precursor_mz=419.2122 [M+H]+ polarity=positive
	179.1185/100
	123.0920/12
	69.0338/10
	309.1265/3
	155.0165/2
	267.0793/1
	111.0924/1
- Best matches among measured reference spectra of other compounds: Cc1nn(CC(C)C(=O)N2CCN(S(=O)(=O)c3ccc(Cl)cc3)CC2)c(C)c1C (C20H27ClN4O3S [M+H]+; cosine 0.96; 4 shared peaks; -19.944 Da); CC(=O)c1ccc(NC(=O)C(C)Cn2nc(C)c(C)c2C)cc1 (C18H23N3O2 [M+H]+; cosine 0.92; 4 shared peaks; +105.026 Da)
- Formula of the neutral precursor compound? C21H30N4O3S
- Which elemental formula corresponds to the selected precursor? C21H31N4O3S+
- Which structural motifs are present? amide; sulfonamide; benzene ring; piperazine; pyrazole
- Give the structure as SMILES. c1cc(C)ccc1S(=O)(=O)N1CCN(C(=O)C(C)Cn2nc(C)c(C)c2C)CC1
- Which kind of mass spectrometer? Bruker timsTOF Pro 2
- Energy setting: 40 eV
- CCS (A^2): 194.0
